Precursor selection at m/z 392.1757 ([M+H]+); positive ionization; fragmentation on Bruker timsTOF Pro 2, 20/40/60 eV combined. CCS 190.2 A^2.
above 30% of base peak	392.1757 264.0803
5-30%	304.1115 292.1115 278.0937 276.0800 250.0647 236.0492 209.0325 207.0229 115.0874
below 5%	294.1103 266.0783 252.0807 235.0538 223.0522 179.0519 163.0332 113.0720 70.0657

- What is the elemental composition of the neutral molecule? C18H25N5O3S
- Precursor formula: C18H26N5O3S+
- SMILES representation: CCOC(=O)c1sc2nc(C)nc(N3CCCN(CC(N)=O)CC3)c2c1C
- Known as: ethyl 4-[4-(carbamoylmethyl)-1,4-diazepan-1-yl]-2,5-dimethylthieno[2,3-d]pyrimidine-6-carboxylate
